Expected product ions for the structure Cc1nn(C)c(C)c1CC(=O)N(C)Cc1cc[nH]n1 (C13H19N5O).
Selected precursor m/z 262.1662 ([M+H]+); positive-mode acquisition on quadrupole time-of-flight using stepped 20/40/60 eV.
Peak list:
81.0456; 20 = C4H5N2+ / 82.0661; 5
112.0877; 30 = C5H10N3+ / 123.0924; 100 = C7H11N2+
151.0873; 12 = C8H11N2O+ / 182.1296; 7 = C9H16N3O+
262.1671; 18 = C13H20N5O+
CCS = 163.7
